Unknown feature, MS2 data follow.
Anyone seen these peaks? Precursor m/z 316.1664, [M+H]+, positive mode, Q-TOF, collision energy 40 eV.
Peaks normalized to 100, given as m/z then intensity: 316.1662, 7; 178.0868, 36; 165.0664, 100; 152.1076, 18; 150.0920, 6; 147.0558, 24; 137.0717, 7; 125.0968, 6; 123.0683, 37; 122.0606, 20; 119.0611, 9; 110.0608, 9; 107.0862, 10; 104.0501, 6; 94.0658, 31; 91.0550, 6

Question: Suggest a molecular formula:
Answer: C17H21N3O3
Question: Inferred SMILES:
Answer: Cc1cc(CNC(=O)c2noc3c2CC(C)(C)CC3)cc(=O)[nH]1
